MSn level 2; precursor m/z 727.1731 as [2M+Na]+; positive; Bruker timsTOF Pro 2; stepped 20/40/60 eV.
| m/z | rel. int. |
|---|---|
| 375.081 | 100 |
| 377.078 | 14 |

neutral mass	352.0915
formula	C16H20N2O3S2
